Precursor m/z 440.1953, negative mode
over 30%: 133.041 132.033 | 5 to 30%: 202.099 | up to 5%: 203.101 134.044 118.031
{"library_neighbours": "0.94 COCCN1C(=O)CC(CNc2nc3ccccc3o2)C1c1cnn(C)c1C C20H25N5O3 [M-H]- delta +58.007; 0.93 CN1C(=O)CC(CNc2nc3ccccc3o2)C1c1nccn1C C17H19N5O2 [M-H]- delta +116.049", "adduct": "[M+HCOO]-", "neutral_mass": "395.1957", "candidate_formulas": "C21H25N5O3 (+3.4 ppm), C16H25F4N5O2 (+6.7 ppm), C13H24F3N9O2 (-8.6 ppm), C15H30ClN5O5 (+9.0 ppm); 62 CHNOPSFCl formulas within 10 ppm", "formula": "C21H25N5O3", "fragments": "202.099 C11H12N3O-, 133.041 C7H5N2O-", "rdbe": "12", "name": "4-(1,3-benzoxazol-2-yl)-N-{[6-(propan-2-yloxy)pyridin-3-yl]methyl}piperazine-1-carboxamide", "smiles": "CC(C)Oc1ccc(CNC(=O)N2CCN(c3nc4ccccc4o3)CC2)cn1", "instrument": "Bruker timsTOF Pro 2", "collision_energy": "60 eV", "ccs": "221.8"}
